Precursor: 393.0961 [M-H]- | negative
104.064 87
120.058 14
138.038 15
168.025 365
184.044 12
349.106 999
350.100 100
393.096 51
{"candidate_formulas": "C20H24Cl2N2S (-0.9 ppm), C14H21F2N4O3PS (-1.6 ppm), C18H22N2O4S2 (+3.2 ppm), C20H23FO3S2 (-9.9 ppm); 183 CHNOPSFCl formulas within 10 ppm", "formula": "C18H22N2O4S2", "precursor_ion": "C18H21N2O4S2-", "fragments": "349.106 C17H21N2O2S2-, 168.025 C8H8O2S-, 104.064 C8H8-", "neutral_losses": "CO2 (carbon dioxide) to 349.106", "smiles": "Cc1ccc(S(=O)(=O)N2CCN(Cc3csc(C(=O)O)c3)CC2)cc1C", "instrument": "Bruker timsTOF Pro 2", "collision_energy": "stepped 20/40/60 eV", "ccs": "182.4"}
